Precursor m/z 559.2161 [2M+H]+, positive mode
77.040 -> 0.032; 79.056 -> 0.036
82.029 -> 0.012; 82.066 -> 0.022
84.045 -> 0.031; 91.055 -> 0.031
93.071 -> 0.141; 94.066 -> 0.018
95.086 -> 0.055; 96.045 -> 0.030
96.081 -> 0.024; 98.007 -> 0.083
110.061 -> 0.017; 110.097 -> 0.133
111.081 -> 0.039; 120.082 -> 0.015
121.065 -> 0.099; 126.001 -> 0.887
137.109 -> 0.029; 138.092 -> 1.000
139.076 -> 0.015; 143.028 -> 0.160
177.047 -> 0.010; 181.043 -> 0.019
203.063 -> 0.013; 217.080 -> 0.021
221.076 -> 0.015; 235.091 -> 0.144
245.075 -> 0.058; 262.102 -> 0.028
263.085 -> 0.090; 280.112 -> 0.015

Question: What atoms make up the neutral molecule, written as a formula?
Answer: C13H17N3O2S
Question: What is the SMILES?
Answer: Cc1cc(C(=O)NC2CCC(=O)NC2C2CC2)ns1
Question: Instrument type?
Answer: Bruker timsTOF Pro 2
Question: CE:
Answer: 60 eV
Question: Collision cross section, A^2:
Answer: 230.6
